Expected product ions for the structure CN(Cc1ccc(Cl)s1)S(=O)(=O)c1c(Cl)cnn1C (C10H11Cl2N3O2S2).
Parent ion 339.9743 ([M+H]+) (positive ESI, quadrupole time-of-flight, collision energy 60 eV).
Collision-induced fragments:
Intense (over 30%) | 130.9718 [C5H4ClS+]
Moderate (5 to 30%) | 78.9406 87.0000 89.0029 116.0136
Faint (up to 5%) | 75.9954 81.0457 [C4H5N2+] 94.9954 [C5H3S+] 96.0030 [C5H4S+] 115.0051 [C4H4ClN2+] 117.0211 [C4H6ClN2+]
